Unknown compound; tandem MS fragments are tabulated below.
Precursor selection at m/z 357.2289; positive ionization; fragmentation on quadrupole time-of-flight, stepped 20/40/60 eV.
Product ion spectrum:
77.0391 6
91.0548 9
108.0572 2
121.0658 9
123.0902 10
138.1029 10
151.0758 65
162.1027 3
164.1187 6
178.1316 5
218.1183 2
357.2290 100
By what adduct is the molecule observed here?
[M+H]+
Which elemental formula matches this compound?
C20H28N4O2
Give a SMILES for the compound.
CCc1cc(NC2CCN(Cc3cc(OC)cc(OC)c3)C2)nc(C)n1
